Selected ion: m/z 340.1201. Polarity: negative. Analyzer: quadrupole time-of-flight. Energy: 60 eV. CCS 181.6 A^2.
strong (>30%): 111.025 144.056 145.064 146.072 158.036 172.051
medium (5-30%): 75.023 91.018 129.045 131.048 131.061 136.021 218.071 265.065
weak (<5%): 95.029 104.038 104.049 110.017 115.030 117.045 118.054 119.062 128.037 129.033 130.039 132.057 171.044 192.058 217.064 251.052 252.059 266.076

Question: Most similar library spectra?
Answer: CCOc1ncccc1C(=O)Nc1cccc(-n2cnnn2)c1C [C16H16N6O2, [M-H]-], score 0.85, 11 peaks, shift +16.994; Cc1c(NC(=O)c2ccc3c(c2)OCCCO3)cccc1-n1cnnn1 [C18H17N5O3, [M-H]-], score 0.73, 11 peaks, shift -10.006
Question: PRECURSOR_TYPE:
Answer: [M-H]-
Question: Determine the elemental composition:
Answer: C17H16FN5O2
Question: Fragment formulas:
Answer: 144.056 C8H6N3-, 136.021 C7H3FNO-, 131.048 C9H7O-
Question: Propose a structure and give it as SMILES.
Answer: CCOc1c(F)cccc1C(=O)Nc1ccc(C)c(-n2cnnn2)c1
